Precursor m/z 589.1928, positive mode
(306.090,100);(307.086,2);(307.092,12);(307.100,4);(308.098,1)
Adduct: [2M+Na]+
Determine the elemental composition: C17H14FNO2
MS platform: Bruker timsTOF Pro 2
Which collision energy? 20 eV
Collision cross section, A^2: 241.3
